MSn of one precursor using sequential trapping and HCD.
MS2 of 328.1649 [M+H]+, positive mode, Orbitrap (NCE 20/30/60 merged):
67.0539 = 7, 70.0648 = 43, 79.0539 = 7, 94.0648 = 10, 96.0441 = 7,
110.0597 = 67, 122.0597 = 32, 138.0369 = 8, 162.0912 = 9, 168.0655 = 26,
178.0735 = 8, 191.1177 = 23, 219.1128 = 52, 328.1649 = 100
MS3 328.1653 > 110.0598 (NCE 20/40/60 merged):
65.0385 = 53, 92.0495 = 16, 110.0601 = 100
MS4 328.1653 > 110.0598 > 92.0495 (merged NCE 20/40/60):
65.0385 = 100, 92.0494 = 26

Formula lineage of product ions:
C18H22N3O3+ -(C12H14N2O2)-> C6H8NO+ -(H2O)-> C6H6N+
Proposed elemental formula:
C18H21N3O3
Enter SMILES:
Cc1ccc(OC2CCN(C(=O)c3noc4c3CCCC4)C2)nc1
